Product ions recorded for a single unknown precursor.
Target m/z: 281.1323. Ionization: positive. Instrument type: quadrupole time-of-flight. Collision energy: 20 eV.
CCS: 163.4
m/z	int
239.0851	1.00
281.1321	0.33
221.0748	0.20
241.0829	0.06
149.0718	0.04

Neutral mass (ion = [M+H]+): 281.1323 - 1.0073 = 280.1250 Da.
Mass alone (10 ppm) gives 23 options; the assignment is C14H20N2O2S, error +1.7 ppm, RDBE 6.
Explaining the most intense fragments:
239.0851 C11H15N2O2S+, loss of propene (C3H6)
221.0748 C11H13N2OS+, loss of C3H8O
149.0718 C8H9N2O+, loss of C6H12OS
So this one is propan-2-yl 2-(1,4-thiazepan-4-yl)pyridine-3-carboxylate, C14H20N2O2S, with SMILES CC(C)OC(=O)c1cccnc1N1CCCSCC1.
